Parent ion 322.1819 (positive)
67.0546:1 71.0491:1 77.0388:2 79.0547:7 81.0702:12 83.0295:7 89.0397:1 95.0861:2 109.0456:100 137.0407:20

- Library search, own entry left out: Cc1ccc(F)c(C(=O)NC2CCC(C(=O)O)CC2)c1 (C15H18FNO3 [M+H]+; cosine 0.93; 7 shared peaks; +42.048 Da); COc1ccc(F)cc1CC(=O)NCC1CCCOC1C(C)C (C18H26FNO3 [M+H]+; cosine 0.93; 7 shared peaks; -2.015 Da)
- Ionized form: [M+H]+
- Neutral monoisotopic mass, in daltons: 321.1740
- Possible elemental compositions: C18H24FNO3 (+1.9 ppm), C13H28ClN5S (-2.4 ppm), C8H22F3N7O3 (+3.1 ppm), C18H27NO2S (-5.1 ppm), C21H23NO2 (+5.4 ppm); 22 CHNOPSFCl formulas within 10 ppm
- What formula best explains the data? C18H24FNO3
- If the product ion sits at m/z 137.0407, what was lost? C10H19NO2
- Which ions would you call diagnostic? 109.0456 = fluorobenzyl
- What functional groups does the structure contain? amide; benzene ring; aryl fluoride
- Proper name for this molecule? 5-fluoro-N-[2-methyl-2-(oxan-2-yl)propyl]-2,3-dihydro-1-benzofuran-2-carboxamide
- In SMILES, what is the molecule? CC(C)(CNC(=O)C1Cc2cc(F)ccc2O1)C1CCCCO1
- Instrument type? Bruker timsTOF Pro 2
- Which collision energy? 60 eV
- Collision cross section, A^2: 175.4
